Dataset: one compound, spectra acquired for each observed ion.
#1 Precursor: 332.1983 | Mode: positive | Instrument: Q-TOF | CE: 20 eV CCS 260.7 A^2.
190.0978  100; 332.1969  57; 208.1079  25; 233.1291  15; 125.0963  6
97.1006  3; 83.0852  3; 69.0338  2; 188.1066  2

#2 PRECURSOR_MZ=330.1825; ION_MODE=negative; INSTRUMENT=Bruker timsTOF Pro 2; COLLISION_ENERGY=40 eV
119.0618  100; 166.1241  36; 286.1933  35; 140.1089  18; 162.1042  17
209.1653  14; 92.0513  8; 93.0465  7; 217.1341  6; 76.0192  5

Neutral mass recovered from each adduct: 331.1910 from 332.1983 as [M+H]+, 331.1898 from 330.1825 as [M-H]-.
formula: C18H25N3O3
fragments: from the [M+H]+ precursor, 208.1079 C10H14N3O2+; 190.0978 C10H12N3O+; 125.0963 C8H13O+
smiles: CC(C)(C)C1CC1C(=O)N1CCN(c2ccc(C(=O)O)cn2)CC1
